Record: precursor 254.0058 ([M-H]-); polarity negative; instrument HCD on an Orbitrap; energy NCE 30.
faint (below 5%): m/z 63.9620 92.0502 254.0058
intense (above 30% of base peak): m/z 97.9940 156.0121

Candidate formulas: C8H5N3O7 (+1.3 ppm), C9H9N3O2S2 (-2.1 ppm), C6H7F2N3O4S (+2.1 ppm), C9H4ClF2N5 (+2.9 ppm), C11H4F3NO3 (-4.9 ppm); 17 CHNOPSFCl formulas within 5 ppm. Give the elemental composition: C9H9N3O2S2. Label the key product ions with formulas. 156.0121 C6H6NO2S-, 97.9940 C3H2N2S-, 63.9620 O2S-. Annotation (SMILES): Nc1ccc(S(=O)(=O)Nc2nccs2)cc1. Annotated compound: sulfathiazole.
